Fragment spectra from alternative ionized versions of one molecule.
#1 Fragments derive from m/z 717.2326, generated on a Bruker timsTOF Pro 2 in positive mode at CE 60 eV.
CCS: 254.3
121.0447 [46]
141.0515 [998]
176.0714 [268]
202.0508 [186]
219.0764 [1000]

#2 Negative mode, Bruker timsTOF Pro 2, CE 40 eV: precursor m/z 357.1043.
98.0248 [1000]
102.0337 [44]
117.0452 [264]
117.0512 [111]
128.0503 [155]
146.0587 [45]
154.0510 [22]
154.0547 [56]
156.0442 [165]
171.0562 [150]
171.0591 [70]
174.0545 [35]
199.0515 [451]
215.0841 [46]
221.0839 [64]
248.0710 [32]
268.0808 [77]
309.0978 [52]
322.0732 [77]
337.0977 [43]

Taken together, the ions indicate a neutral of 358.1127 from 717.2326 as [2M+H]+; 358.1116 from 357.1043 as [M-H]-.
1. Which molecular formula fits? C19H16F2N2O3
2. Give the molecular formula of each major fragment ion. from the [2M+H]+ precursor, 219.0764 C11H11N2O3+, 141.0515 C8H7F2+, 121.0447 C8H6F+
3. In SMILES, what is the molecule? CC(NC(=O)c1ccc(N2C(=O)CCC2=O)cc1)c1ccc(F)cc1F
